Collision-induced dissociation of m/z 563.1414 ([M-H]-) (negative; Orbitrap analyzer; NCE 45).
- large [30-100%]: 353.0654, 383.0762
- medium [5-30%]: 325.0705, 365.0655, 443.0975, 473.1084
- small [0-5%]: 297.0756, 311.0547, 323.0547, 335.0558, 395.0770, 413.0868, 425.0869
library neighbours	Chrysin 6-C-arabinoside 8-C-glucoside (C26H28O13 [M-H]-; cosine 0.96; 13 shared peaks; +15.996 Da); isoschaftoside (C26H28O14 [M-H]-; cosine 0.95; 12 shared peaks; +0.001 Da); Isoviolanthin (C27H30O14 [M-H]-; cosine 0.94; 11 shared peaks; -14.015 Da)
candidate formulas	C23H28F3N2O9P (+0.4 ppm), C26H28O14 (+1.4 ppm), C17H34ClFO17 (+3.2 ppm); 382 CHNOPSFCl formulas within 5 ppm
formula	C26H28O14
fragments	473.1084 C23H21O11-, 443.0975 C22H19O10-, 383.0762 C20H15O8-, 353.0654 C19H13O7-, 325.0705 C18H13O6-
neutral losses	C6H12O6 (a hexose) to 383.0762
rdbe	13
class	Flavonoid glycosides
np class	Shikimates and Phenylpropanoids / Flavonoids / Flavones
smiles	O=c1cc(-c2ccc(O)cc2)oc2c(C3OCC(O)C(O)C3O)c(O)c(C3OC(CO)C(O)C(O)C3O)c(O)c12
name	Vicenin 3
reported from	Passiflora incarnata, Vitex polygama, Vitex lucens and 40 more
